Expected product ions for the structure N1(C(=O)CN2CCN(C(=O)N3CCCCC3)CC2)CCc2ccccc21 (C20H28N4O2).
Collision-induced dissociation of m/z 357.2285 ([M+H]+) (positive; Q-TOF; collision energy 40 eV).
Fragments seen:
69.070[0.179] [C5H9+] 84.081[0.025] [C5H10N+] 97.077[0.028] [C5H9N2+] 112.076[1.000] [C6H10NO+] 125.072[0.471] [C6H9N2O+] 127.087[0.099] [C6H11N2O+] 132.082[0.039] [C9H10N+] 146.097[0.048] 155.119[0.035] [C8H15N2O+] 210.161[0.326] [C11H20N3O+] 244.145[0.022] [C14H18N3O+] 272.139[0.092] [C15H18N3O2+]
